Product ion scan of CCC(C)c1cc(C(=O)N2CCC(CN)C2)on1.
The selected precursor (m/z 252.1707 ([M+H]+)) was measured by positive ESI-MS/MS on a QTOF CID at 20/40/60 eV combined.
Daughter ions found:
tall: 196.109 [C9H14N3O2+], 252.171 [C13H22N3O2+]. medium: 82.066 [C5H8N+], 84.081 [C5H10N+], 151.087 [C8H11N2O+], 179.082 [C9H11N2O2+], 235.145 [C13H19N2O2+]. short: 68.013 [C3H2NO+], 101.108 [C5H13N2+], 111.092 [C6H11N2+], 124.076 [C7H10NO+], 125.035 [C5H5N2O2+], 152.071 [C8H10NO2+], 167.082 [C8H11N2O2+], 223.144 [C12H19N2O2+], 234.161 [C13H20N3O+].
Collision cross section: 169.3
